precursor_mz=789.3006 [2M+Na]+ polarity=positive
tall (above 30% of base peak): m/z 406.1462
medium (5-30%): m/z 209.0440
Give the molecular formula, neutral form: C20H19F2N5O. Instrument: Bruker timsTOF Pro 2. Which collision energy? 40 eV. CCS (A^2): 260.6.
